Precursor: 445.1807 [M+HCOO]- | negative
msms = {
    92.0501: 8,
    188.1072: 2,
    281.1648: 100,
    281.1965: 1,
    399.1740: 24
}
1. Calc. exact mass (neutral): 400.1821
2. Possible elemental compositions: C22H25F5O (-0.1 ppm), C22H28N2O3S (+1.1 ppm), C19H26F2N2O5 (+3.8 ppm), C16H30F2N2O5S (-4.6 ppm), C15H25FN8O2S (+4.9 ppm); 54 CHNOPSFCl formulas within 5 ppm
3. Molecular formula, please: C22H28N2O3S
4. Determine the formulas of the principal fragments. 399.1740 C22H27N2O3S-; 281.1648 C18H21N2O-; 92.0501 C6H6N-
5. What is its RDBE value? 10
6. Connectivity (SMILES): CC(C)(C)c1ccc(CN(C(=O)Nc2ccccc2)C2CCS(=O)(=O)C2)cc1
7. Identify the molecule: 1-(4-tert-butylbenzyl)-1-(1,1-dioxidotetrahydrothiophen-3-yl)-3-phenylurea
8. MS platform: Orbitrap ID-X
9. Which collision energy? NCE 15
